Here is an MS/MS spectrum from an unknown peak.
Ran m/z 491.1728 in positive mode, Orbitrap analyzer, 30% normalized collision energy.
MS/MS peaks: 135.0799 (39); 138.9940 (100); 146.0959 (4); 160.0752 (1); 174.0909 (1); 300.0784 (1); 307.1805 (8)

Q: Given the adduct [M+H]+, what is the neutral mass? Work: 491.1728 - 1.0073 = 490.1655 Da.
Accurate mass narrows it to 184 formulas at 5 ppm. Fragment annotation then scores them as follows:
C27H27N2O5P -0.5 ppm, 100%
C26H23FN4O5 +0.6 ppm, 100%
C28H27ClN2O4 -0.8 ppm, 100%
C23H28Cl2N6O2 +0.9 ppm, 100%
C13H22F4N10O6 -1.0 ppm, 100%
Coverage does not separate C28H27ClN2O4 from C27H27N2O5P; the formula is C28H27ClN2O4 (-0.8 ppm, RDBE 16).
Top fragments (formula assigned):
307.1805 C20H23N2O+, loss of C8H5ClO3
146.0959 C10H12N+, loss of C18H16ClNO4
138.9940 C7H4ClO+, loss of C21H24N2O3
135.0799 C9H11O+, loss of C19H17ClN2O3
The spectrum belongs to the C28H27ClN2O4 compound CCc1ccc(N2C(=O)CC(N(CCc3ccc(OC)cc3)C(=O)c3ccc(Cl)cc3)C2=O)cc1.
